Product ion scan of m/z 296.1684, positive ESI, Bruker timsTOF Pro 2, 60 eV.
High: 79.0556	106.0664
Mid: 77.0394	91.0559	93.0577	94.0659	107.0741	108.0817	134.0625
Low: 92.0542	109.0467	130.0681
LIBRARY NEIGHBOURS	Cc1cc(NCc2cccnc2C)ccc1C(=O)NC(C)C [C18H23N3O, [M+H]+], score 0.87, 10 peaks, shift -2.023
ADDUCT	[M+H]+
CANDIDATE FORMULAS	C16H25NO2S (+1.8 ppm), C11H26ClN5S (+4.7 ppm), C8H22ClN9O (-8.3 ppm), C13H29NO2S2 (-9.6 ppm), C13H27Cl2N3 (+9.9 ppm); 14 CHNOPSFCl formulas within 10 ppm
FORMULA	C16H25NO2S
PRECURSOR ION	C16H26NO2S+
SMILES	CC(C)CC(=O)Nc1cccc(CS(=O)C(C)(C)C)c1
